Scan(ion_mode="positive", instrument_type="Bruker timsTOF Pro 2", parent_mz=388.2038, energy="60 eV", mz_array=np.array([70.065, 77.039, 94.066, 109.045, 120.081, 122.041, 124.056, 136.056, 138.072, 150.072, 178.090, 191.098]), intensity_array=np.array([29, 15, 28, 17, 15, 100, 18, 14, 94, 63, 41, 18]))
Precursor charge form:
[M+H]+
MolecularFormula:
C21H26FN3O3
So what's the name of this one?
N-(4-{3-[4-(2-fluorophenyl)piperazin-1-yl]-2-hydroxypropoxy}phenyl)acetamide
Deduced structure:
C(O)(COc1ccc(NC(C)=O)cc1)CN1CCN(c2ccccc2F)CC1
